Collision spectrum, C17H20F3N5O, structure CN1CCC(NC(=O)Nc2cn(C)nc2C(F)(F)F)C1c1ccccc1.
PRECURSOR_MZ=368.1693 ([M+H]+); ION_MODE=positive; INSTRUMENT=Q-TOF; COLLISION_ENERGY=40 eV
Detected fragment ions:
FAINT, ≤ 5 %: 172.033 [C6H4F2N3O+], 145.089, 131.086 [C10H11+], 115.055 [C9H7+], 91.055
MODERATE, 5–30 %: 203.119 [C12H15N2O+], 177.139 [C11H17N2+], 158.097, 146.097 [C10H12N+], 129.070 [C10H9+], 120.082, 117.071
INTENSE, > 30 %: 160.113, 134.097
CCS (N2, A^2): 183.3
